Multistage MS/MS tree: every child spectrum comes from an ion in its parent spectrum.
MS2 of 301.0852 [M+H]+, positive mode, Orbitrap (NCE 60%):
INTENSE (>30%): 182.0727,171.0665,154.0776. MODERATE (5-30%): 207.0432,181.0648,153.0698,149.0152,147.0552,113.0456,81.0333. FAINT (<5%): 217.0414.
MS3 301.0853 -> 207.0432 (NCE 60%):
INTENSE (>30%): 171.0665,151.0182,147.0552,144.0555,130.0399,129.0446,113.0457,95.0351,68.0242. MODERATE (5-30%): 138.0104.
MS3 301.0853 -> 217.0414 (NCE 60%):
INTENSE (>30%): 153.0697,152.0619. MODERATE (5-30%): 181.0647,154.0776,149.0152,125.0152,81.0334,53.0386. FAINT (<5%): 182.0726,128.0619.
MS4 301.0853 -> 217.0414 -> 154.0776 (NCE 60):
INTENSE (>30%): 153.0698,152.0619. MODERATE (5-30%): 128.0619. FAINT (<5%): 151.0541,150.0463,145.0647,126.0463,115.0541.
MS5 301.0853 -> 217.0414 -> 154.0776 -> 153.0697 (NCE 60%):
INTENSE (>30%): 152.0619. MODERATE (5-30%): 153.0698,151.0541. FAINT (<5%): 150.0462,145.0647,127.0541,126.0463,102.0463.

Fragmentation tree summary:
C15H14ClN4O+ -(C6H6O)-> C9H8ClN4+
C15H14ClN4O+ -(C2H4N4)-> C13H10ClO+ -(CClO)-> C12H10+ -(H)-> C12H9+
1. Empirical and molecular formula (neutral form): C15H13ClN4O
2. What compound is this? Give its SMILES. Clc1ccccc1C1CC(c2ccco2)n2ncnc2N1
